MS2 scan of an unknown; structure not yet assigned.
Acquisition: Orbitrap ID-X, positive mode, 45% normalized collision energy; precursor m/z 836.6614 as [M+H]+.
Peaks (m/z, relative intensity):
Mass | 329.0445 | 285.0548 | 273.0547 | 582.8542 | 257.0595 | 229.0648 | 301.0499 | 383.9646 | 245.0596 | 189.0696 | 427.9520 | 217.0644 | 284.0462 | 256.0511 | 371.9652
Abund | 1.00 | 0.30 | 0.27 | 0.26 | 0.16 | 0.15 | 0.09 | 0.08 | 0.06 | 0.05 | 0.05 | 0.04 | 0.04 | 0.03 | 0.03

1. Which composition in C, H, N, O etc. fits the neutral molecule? C20H8I4O5
2. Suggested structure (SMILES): O=C1OC2(c3ccccc31)c1cc(I)c(O)c(I)c1Oc1c2cc(I)c(O)c1I
3. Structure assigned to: Erythrosin B
